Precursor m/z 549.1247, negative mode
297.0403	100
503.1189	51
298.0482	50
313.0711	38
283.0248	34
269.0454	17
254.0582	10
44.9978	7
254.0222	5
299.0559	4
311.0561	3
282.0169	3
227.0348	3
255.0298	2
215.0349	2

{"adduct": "[M+HCOO]-", "neutral_mass": "504.1268", "formula": "C24H24O12", "fragments": "503.1189 C24H23O12-, 298.0482 C16H10O6-, 297.0403 C16H9O6-", "neutral_losses": "CH2O2 (formic acid from the adduct) to 503.1189", "rdbe": "13", "np_class": "Shikimates and Phenylpropanoids / Flavonoids", "name": "Comanthosid A", "smiles": "COC(=O)C1OC(Oc2cc3oc(-c4ccc(OC)cc4)cc(=O)c3c(O)c2OC)C(O)C(O)C1O", "instrument": "Orbitrap ID-X", "collision_energy": "NCE 15/20/60 merged"}
